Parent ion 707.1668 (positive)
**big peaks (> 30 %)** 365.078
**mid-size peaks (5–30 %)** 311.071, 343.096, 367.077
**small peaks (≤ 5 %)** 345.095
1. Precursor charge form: [2M+Na]+
2. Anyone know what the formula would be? C14H18N2O6S
3. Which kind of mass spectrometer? Bruker timsTOF Pro 2
4. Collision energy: 40 eV
5. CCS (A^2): 251.9
